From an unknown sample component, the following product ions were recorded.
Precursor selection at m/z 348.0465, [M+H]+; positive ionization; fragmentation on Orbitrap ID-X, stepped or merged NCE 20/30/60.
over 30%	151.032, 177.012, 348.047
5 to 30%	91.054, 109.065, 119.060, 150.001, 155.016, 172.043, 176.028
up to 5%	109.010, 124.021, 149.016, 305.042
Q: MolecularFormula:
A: C15H13N3O3S2
Q: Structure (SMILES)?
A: Cc1ccc(S(=O)(=O)NC(=O)Nc2nc3ccccc3s2)cc1
